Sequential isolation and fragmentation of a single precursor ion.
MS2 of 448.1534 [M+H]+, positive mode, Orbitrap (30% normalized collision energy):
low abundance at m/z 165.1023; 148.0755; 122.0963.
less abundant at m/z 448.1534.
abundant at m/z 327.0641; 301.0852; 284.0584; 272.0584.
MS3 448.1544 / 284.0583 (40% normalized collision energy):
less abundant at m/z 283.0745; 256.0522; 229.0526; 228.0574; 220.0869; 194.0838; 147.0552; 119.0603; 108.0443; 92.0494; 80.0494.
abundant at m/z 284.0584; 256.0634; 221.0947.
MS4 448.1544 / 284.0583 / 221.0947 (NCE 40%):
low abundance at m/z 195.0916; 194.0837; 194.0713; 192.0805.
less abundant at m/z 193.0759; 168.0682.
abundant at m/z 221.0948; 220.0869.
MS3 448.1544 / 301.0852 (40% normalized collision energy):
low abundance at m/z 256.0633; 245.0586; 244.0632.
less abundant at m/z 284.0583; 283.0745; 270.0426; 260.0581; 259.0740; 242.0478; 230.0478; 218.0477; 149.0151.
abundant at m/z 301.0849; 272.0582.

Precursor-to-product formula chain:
C24H23ClN5O2+, minus C9H12N2O gives C15H11ClN3O+, minus CClO gives C14H11N3+
C24H23ClN5O2+, minus C9H9NO gives C15H14ClN4O+
Q: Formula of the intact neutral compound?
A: C24H22ClN5O2
Q: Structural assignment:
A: CCc1ccc(NC(=O)N2CCc3nc4cc(-c5ccccc5Cl)[nH]n4c(=O)c3C2)cc1
